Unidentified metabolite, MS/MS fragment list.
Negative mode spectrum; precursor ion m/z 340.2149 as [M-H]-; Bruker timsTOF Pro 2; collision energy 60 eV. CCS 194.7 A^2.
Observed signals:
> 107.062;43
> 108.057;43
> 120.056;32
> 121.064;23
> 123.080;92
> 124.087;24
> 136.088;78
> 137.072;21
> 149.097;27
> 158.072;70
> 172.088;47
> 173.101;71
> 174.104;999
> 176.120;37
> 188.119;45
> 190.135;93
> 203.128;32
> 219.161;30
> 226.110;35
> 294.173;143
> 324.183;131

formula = C19H27N5O
groups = alcohol, aniline nitrogen, pyridine, pyrrolidine
smiles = c1(C(C)C)n[nH]c(C2CN(c3cc(CO)cc(C)n3)CC2C2CC2)n1
